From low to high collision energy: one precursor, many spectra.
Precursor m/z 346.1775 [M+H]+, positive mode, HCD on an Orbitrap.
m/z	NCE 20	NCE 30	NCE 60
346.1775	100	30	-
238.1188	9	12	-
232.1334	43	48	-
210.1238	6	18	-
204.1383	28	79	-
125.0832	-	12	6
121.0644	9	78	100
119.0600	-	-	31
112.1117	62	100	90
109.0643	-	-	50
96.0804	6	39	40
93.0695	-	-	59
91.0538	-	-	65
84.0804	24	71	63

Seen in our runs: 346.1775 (C18H24N3O4+) tops the low-energy scan, 121.0644 (C8H9O+) tops the high-energy scan.
Question: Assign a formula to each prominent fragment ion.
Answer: 238.1188 C11H16N3O3+; 232.1334 C14H18NO2+; 210.1238 C10H16N3O2+; 204.1383 C13H18NO+; 125.0832 C7H11NO+; 121.0644 C8H9O+; 119.0600 C7H7N2+; 112.1117 C7H14N+
Question: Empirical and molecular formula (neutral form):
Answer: C18H23N3O4
Question: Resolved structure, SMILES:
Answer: Cc1cccc(OCC(=O)N2CCCC(OCc3nc(C)no3)C2)c1
Question: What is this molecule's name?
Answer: 1-{3-[(3-METHYL-1,2,4-OXADIAZOL-5-YL)METHOXY]PIPERIDIN-1-YL}-2-(3-METHYLPHENOXY)ETHAN-1-ONE
